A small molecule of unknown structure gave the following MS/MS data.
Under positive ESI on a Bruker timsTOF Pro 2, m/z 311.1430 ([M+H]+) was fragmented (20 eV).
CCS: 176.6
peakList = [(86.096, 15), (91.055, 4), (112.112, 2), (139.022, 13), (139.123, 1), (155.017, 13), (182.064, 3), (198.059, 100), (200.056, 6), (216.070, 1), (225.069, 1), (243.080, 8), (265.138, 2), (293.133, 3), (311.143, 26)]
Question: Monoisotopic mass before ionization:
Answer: 310.1351
Question: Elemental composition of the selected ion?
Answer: C15H23N2O3S+
Question: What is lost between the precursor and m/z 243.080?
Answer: C5H8
Question: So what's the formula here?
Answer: C15H22N2O3S
Question: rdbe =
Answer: 6
Question: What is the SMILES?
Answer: Cc1cccc(S(=O)(=O)NC(C)C(=O)NC2CCCC2)c1
Question: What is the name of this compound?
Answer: N-cyclopentyl-2-(3-methylbenzenesulfonamido)propanamide
